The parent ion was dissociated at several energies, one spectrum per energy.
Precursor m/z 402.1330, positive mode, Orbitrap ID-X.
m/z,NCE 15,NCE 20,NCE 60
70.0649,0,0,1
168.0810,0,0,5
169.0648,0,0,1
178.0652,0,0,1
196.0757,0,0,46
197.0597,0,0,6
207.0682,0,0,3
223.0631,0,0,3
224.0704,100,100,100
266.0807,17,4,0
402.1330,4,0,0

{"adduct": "[M+H]+", "fragments": "266.0807 C16H12NO3+; 224.0704 C14H10NO2+; 196.0757 C13H10NO+", "formula": "C24H19NO5", "smiles": "CC(=O)Oc1ccc(C2(c3ccc(OC(C)=O)cc3)C(=O)Nc3ccccc32)cc1", "name": "Oxyphenisatin acetate"}
